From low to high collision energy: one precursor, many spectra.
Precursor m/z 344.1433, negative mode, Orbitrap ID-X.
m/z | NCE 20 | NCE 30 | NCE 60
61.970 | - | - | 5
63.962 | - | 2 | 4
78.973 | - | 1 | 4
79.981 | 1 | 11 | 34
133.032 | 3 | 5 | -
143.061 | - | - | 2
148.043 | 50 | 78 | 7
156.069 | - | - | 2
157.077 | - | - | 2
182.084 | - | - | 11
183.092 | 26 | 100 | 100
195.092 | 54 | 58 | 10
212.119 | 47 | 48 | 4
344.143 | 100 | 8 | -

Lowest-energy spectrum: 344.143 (C18H22N3O2S-) on top. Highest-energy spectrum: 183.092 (C12H11N2-) on top.
How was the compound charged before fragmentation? [M-H]-
Key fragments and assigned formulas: 212.119 C13H14N3-; 195.092 C13H11N2-; 183.092 C12H11N2-; 182.084 C12H10N2-; 148.043 C5H10NO2S-; 79.981 H2NO2S-
Which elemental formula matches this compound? C18H23N3O2S
Best-matching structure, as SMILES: O=S(=O)(CCC1CC1)N1CCCC1c1ncc(-c2ccccc2)[nH]1
